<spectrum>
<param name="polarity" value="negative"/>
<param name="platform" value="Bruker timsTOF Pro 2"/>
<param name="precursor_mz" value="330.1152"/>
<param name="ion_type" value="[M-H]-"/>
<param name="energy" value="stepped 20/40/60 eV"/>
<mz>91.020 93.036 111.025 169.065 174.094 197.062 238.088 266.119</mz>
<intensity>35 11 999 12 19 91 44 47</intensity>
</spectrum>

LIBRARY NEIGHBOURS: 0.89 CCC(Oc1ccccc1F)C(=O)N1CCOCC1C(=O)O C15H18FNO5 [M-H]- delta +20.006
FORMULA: C18H18FNO4
FRAGMENTS: 266.119 C17H16NO2-, 238.088 C15H12NO2-, 197.062 C10H10FO3-, 111.025 C6H4FO-
GROUPS: carboxylic acid, tertiary amine, benzene ring, aryl fluoride
SMILES: O=C(O)C1c2ccccc2OCCN1CCOc1ccccc1F
